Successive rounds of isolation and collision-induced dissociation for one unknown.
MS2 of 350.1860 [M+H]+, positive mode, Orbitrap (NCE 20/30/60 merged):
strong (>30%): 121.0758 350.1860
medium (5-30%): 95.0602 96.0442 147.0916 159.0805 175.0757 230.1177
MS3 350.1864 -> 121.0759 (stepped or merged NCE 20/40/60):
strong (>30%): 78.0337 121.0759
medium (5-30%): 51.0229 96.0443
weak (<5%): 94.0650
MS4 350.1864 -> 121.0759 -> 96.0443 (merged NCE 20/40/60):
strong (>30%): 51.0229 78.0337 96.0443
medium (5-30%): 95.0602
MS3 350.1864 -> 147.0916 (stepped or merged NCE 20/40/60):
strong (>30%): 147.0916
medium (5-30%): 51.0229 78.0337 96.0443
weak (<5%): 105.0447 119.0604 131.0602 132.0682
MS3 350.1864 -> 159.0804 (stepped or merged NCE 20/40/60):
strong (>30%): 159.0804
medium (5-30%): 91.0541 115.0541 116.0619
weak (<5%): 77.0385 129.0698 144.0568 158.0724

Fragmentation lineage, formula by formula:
C21H24N3O2+ -(C14H15NO2)-> C7H9N2+
C21H24N3O2+ -(C12H13NO2)-> C9H11N2+
C21H24N3O2+ -(C10H13N3O)-> C11H11O+
FORMULA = C21H23N3O2
SMILES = Cc1cc(C)c2c(CN3CCN(c4ccccn4)CC3)cc(=O)oc2c1
